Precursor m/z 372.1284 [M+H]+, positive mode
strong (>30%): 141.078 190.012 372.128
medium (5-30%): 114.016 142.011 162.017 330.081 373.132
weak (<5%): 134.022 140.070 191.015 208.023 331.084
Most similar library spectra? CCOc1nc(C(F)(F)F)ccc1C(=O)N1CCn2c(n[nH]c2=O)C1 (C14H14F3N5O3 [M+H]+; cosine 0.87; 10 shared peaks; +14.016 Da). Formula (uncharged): C15H16F3N5O3. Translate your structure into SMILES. CC(C)Oc1nc(C(F)(F)F)ccc1C(=O)N1CCn2c(n[nH]c2=O)C1. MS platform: Bruker timsTOF Pro 2. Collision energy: stepped 20/40/60 eV. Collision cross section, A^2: 185.2.
